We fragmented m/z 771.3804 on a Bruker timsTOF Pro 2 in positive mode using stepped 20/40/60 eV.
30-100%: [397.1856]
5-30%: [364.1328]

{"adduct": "[2M+Na]+", "formula": "C19H26N4O4"}
